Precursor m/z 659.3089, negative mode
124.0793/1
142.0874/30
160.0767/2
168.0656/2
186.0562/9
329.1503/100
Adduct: [2M-H]-
Formula: C18H22N2O4
Groups: carboxylic acid; amide; lactam; benzene ring
Smiles: O=C(CN1C(=O)CCc2ccccc21)NC1CCC(C(=O)O)CC1
Name: 4-[2-(2-oxo-1,2,3,4-tetrahydroquinolin-1-yl)acetamido]cyclohexane-1-carboxylic acid
Instrument: Bruker timsTOF Pro 2
Collision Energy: 60 eV
Ccs: 251.7
